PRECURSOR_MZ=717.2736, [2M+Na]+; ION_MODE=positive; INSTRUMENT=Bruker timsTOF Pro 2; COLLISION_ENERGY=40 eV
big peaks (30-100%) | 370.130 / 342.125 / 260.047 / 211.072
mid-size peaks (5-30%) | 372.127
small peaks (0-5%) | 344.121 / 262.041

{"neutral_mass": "347.1416", "formula": "C16H21N5O2S", "smiles": "O=C(Cn1cnnn1)Nc1cccc(CS(=O)C2CCCCC2)c1"}
